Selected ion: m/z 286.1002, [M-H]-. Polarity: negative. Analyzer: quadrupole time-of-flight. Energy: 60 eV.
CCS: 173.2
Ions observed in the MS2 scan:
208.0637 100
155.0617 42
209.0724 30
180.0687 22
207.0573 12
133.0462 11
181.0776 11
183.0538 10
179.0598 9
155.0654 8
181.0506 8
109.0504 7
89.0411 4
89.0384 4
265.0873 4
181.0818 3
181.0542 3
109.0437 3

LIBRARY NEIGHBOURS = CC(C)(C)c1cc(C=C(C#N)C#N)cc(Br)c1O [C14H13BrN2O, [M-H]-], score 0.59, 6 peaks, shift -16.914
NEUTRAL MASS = 287.1070
CANDIDATE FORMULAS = C15H14FN3O2 (+1.6 ppm), C9H20Cl2FN5 (-1.8 ppm), C7H21N5O3S2 (-3.8 ppm); 30 CHNOPSFCl formulas within 10 ppm
FORMULA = C15H14FN3O2
NAME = 2-[2-(2-fluoro-5-methylphenyl)ethenyl]-N-methyl-6-oxo-1,6-dihydropyrimidine-5-carboxamide
SMILES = c1cc(C)cc(C=Cc2ncc(C(=O)NC)c(=O)[nH]2)c1F
